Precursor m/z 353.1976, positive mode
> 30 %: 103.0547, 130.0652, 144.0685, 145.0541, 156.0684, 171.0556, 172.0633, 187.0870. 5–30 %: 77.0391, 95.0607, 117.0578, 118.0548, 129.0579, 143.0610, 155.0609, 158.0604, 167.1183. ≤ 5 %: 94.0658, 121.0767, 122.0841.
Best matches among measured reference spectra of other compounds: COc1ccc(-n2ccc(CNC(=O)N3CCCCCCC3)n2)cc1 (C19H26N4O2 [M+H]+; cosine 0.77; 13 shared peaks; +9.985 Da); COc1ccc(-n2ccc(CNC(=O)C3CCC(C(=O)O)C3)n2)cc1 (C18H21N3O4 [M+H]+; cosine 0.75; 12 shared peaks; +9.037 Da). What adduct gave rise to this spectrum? [M+H]+. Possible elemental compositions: C20H24N4O2 (+1.1 ppm), C18H29N2O3P (-3.6 ppm), C13H29FN6S2 (+6.8 ppm); 40 CHNOPSFCl formulas within 10 ppm. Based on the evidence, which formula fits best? C20H24N4O2. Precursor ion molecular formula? C20H25N4O2+. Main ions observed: 187.0870 C11H11N2O+; 172.0633 C10H8N2O+; 171.0556 C10H7N2O+; 156.0684 C10H8N2+; 155.0609 C10H7N2+; 145.0541 C9H7NO+; 144.0685 C9H8N2+; 130.0652 C9H8N+. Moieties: methoxy; benzene ring; pyridine; pyrazole. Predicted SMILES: N(CC1CCCOC1c1ccnn1C)c1nccc2c(OC)cccc12. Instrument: Bruker timsTOF Pro 2. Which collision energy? 60 eV. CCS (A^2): 182.6.
